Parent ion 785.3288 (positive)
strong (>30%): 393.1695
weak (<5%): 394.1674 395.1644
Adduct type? [2M+H]+
Monoisotopic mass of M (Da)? 392.1617
State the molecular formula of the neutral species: C16H28N2O7S
Sum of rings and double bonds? 4
Instrument: Bruker timsTOF Pro 2
Energy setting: 20 eV
CCS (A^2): 270.1
